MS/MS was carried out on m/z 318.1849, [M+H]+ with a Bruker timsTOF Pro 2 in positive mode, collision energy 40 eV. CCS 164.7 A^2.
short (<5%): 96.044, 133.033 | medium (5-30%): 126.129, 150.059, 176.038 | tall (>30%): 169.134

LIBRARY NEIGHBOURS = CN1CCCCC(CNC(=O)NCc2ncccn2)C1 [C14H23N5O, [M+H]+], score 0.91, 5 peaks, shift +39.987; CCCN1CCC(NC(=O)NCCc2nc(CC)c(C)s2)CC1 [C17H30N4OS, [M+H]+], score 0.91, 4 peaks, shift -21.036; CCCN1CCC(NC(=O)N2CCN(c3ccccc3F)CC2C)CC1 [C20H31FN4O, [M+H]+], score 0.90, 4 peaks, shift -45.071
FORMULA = C14H27N3O3S
FRAGMENTS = 176.038 C6H10NO3S+, 169.134 C9H17N2O+, 150.059 C5H12NO2S+, 126.129 C8H16N+
SMILES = CN1CCC(CCNC(=O)N2CCC(S(C)(=O)=O)C2)CC1
